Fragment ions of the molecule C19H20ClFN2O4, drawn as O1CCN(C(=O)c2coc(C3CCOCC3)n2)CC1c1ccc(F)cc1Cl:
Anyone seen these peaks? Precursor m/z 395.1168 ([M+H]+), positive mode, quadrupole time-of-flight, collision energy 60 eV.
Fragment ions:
# mass;rel_int;label
77.039;33;C6H5+
79.055;31;
94.066;100;
96.081;39;C6H10N+
106.066;56;C7H8N+
122.060;85;C7H8NO+
124.076;32;C7H10NO+
134.056;89;
135.055;38;C7H7N2O+
143.006;57;C7H5ClF+
146.053;39;C10H7F+
148.056;66;C9H7FN+
150.055;91;C8H8NO2+
152.071;66;C8H10NO2+
162.072;37;C10H9FN+
180.066;44;C9H10NO3+
